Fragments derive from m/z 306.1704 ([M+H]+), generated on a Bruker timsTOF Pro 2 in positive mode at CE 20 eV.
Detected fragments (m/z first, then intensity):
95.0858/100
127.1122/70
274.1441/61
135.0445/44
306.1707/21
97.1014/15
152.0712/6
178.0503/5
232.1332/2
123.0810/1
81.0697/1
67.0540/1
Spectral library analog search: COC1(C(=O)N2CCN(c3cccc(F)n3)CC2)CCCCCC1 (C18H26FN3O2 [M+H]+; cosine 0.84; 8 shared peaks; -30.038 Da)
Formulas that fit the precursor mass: C17H23NO4 (+1.4 ppm), C14H24FNO5 (-2.4 ppm), C11H24N5O3P (+4.7 ppm), C15H22F3NO2 (+9.4 ppm); 18 CHNOPSFCl formulas within 10 ppm
Molecular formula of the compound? C17H23NO4
Which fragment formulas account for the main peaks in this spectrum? 274.1441 C16H20NO3+, 127.1122 C8H15O+, 95.0858 C7H11+
Double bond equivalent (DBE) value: 7
Which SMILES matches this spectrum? COC(C(=O)NCc1ccc(C(=O)O)cc1)C1CCCCC1
